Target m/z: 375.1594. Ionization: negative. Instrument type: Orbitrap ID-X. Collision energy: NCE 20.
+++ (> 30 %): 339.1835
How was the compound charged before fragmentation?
[M+Cl]-
Which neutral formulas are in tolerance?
C19H24N4O2 (+0.2 ppm), C12H24N10S (-1.8 ppm), C14H27F3N4S (-2.5 ppm), C14H25ClN8 (+2.7 ppm); 19 CHNOPSFCl formulas within 5 ppm
Candidate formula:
C19H24N4O2
Compute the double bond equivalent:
10
Substructure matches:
urea, pyridine, imidazole
Top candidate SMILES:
Cc1cc(NC(=O)NC2C3CCOC3C23CCCC3)cn2ccnc12
